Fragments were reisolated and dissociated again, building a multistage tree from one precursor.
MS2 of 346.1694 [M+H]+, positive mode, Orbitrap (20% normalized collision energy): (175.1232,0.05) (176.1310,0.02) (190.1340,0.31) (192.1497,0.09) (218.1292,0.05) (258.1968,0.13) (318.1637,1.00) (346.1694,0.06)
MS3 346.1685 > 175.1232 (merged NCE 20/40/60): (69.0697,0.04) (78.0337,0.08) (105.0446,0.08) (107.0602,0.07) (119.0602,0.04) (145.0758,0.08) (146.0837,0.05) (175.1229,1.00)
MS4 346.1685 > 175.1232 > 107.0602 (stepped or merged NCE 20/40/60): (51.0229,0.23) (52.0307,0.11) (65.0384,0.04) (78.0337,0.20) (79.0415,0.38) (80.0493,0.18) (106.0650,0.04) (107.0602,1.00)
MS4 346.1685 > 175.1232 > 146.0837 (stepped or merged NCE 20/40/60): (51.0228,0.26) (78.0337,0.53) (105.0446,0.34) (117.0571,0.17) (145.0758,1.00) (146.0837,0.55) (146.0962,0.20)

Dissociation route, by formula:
C17H24N5OS+ -(C6H9N3OS)-> C11H15N2+ -(C5H8)-> C6H7N2+
C17H24N5OS+ -(C6H9N3OS)-> C11H15N2+ -(C2H5)-> C9H10N2+
{"formula": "C17H23N5OS", "smiles": "CCCc1nnsc1C(=O)NCC1CCN(c2ccncc2)CC1"}
